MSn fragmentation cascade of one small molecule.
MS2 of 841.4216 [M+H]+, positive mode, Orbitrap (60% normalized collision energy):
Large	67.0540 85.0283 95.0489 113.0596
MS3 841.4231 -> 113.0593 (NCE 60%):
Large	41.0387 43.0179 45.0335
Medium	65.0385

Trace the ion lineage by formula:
C42H65O17+ -(C36H56O15)-> C6H9O2+
1. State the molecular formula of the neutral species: C42H64O17
2. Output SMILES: COC1CC(OC2CCC3(C)C(CCC45CCC(C6=CC(=O)OC6)C(C)(CCC43)C5=O)C2)OC(C)C1OC1OC(COC2OC(CO)C(O)C(O)C2O)C(O)C(O)C1O
